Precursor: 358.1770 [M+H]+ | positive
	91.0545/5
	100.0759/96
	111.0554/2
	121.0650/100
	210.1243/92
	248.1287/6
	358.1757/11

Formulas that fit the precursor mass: C19H23N3O4 (+2.4 ppm), C18H28ClNO4 (-2.7 ppm), C9H21F6N7O (-4.1 ppm), C19H26ClF2NO (+7.3 ppm), C16H24F5NO2 (-8.4 ppm); 53 CHNOPSFCl formulas within 10 ppm
Top-ranked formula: C19H23N3O4
Parent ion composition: C19H24N3O4+
What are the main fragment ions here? 210.1243 C10H16N3O2+; 121.0650 C8H9O+; 100.0759 C5H10NO+
The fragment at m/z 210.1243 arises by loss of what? C9H8O2
Diagnostic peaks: 100.0759 = methylene-morpholinium; 91.0545 = benzyl/tropylium
Which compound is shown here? 1-[(2R,3S)-3-(3-cyclopropyl-1,2,4-oxadiazol-5-yl)-2-methylmorpholin-4-yl]-2-(2-methoxyphenyl)ethan-1-one
Structure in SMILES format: COc1ccccc1CC(=O)N1CCOC(C)C1c1nc(C2CC2)no1
Instrument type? Bruker timsTOF Pro 2
CE: 20 eV
CCS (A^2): 184.2
